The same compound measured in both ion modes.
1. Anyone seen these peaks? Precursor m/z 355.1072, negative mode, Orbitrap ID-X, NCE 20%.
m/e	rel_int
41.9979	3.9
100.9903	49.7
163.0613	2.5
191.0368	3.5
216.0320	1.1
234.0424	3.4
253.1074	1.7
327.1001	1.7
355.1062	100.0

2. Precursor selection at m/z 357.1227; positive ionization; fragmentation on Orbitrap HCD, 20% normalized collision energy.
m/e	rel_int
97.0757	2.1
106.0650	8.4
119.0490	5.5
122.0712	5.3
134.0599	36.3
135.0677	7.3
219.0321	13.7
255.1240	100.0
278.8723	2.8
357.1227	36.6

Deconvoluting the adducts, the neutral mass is 356.1145 from 355.1072 as [M-H]-, 356.1154 from 357.1227 as [M+H]+.
Suggest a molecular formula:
C17H17ClN6O
Interpreted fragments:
from the [M-H]- precursor, 100.9903 C3H2ClN2-, 41.9979 CNO-
Enter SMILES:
Cc1nn(C)cc1C=NNC(=O)c1ccc(Cn2cc(Cl)cn2)cc1
